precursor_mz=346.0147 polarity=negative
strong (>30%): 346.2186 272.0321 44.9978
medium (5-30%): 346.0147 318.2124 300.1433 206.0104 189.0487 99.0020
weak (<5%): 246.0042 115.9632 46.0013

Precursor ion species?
[M-H]-
What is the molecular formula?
C15H13N3OS3
Which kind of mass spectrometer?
Orbitrap ID-X
Energy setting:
20% (normalized)
